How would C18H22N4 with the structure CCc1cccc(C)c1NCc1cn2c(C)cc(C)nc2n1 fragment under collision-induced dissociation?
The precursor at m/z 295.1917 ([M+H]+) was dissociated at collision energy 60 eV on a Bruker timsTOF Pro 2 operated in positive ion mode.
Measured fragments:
66.035	37
67.030	63
80.050	47
92.050	49
93.045	57
94.040	25
107.061	765
119.061	49
120.056	136
133.077	52
134.072	999
160.088	553
Collision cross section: 172.6
